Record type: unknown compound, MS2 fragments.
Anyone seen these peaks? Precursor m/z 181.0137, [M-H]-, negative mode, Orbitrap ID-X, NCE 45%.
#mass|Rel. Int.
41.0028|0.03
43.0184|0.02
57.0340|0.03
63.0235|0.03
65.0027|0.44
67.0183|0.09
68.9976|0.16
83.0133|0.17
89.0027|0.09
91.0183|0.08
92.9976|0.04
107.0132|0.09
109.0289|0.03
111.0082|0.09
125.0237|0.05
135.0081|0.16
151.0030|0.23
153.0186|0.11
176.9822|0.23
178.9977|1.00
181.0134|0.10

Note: [M-H]- assumed; M = 181.0137 + 1.0073 = 182.0210 Da.
Candidates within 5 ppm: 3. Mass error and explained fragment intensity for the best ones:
C6H8F2O2S -1.8 ppm, 90%
C8H6O5 -3.0 ppm, 93%
C9H7FOS +4.5 ppm, 26%
Chosen: C8H6O5. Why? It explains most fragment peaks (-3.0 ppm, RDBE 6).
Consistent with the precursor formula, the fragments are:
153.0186 C7H5O4-, loss of carbon monoxide (CO)
151.0030 C7H3O4-, loss of formaldehyde (CH2O)
135.0081 C7H3O3-, loss of CH2O2
125.0237 C6H5O3-, loss of C2O2
109.0289 C6H5O2-, loss of C2O3
107.0132 C6H3O2-, loss of C2H2O3
92.9976 C5HO2-, loss of C3H4O3
91.0183 C6H3O-, loss of C2H2O4
89.0027 C6HO-, loss of C2H4O4
What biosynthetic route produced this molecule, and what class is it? Polyketides > Phloroglucinols
Identified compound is 2,4,6-Trihydroxyisophthalaldehyde; C8H6O5; O=Cc1c(O)cc(O)c(C=O)c1O
